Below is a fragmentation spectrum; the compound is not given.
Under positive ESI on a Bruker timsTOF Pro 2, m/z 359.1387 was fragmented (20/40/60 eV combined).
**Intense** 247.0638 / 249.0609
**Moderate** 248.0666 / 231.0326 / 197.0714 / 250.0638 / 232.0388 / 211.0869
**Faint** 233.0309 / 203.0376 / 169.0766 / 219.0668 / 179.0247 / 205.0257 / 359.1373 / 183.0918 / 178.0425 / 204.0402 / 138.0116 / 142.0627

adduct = [M+H]+
formula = C17H19ClN6O
name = 1-(4-chlorophenyl)-N-[(1-methyl-1H-1,2,3-triazol-4-yl)methyl]-5-(propan-2-yl)-1H-pyrazole-4-carboxamide
smiles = CC(C)c1c(C(=O)NCc2cn(C)nn2)cnn1-c1ccc(Cl)cc1
